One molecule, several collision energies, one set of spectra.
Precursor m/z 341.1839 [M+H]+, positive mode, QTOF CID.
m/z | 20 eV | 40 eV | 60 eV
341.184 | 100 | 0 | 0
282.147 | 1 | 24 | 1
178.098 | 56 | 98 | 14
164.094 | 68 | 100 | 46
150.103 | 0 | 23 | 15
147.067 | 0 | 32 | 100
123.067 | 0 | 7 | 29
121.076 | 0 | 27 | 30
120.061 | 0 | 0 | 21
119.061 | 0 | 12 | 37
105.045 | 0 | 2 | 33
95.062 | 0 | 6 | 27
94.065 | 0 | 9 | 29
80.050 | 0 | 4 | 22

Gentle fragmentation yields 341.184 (C16H21N8O+) as the main ion, while stronger fragmentation makes 147.067 (C7H7N4+) the main ion.
FORMULA	C16H20N8O
SMILES	Cc1nc(NC2CC(=O)N(C)C2c2ccnn2C)c2cnn(C)c2n1
